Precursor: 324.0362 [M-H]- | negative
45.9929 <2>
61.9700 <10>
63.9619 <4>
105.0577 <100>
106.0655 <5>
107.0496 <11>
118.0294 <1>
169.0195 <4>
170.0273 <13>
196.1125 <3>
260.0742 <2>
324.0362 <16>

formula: C14H15NO4S2
fragments: 170.0273 C7H8NO2S-; 169.0195 C7H7NO2S-; 61.9700 NOS-
smiles: Cc1ccc(S(=O)(=O)NS(=O)(=O)c2ccc(C)cc2)cc1
instrument: Orbitrap ID-X
collision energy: NCE 60
